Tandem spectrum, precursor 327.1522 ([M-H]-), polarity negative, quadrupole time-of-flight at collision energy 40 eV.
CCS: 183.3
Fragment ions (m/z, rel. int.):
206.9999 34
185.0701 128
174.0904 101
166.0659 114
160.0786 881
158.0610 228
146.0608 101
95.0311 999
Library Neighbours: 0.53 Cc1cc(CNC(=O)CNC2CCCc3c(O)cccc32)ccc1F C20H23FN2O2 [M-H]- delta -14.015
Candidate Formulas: C19H21FN2O2 (+2.3 ppm), C16H25ClF4 (+4.2 ppm), C14H21F5N2O (+6.3 ppm), C17H20F4N2 (+9.8 ppm); 43 CHNOPSFCl formulas within 10 ppm
Formula: C19H21FN2O2
Rdbe: 10
Name: N-[(4-fluorophenyl)methyl]-2-[(5-methoxy-2,3-dihydro-1H-inden-4-yl)amino]acetamide
Smiles: COc1ccc2c(c1NCC(=O)NCc1ccc(F)cc1)CCC2
